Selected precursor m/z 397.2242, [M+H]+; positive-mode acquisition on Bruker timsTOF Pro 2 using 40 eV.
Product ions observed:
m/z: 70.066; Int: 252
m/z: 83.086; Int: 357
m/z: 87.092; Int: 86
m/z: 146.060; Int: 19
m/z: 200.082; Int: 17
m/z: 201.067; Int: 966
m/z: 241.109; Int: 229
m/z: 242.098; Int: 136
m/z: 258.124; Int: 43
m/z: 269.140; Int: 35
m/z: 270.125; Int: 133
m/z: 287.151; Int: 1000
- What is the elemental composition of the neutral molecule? C22H28N4O3
- Annotation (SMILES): COc1ccc(-c2cc(C(=O)NC3CCN(C(=O)C4CCCCC4)C3)[nH]n2)cc1
- What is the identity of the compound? N-(1-cyclohexanecarbonylpyrrolidin-3-yl)-3-(4-methoxyphenyl)-1H-pyrazole-5-carboxamide
